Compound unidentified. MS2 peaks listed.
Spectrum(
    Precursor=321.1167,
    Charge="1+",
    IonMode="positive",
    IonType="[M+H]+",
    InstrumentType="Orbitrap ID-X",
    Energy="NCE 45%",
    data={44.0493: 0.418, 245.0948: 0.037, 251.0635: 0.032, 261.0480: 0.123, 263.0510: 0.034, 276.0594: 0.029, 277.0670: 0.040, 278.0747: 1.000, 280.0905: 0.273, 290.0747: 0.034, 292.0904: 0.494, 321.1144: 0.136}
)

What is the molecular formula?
C18H16N4S
SMILES:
CN1CCc2nc3sc(C#N)c(N)c3c(-c3ccccc3)c2C1
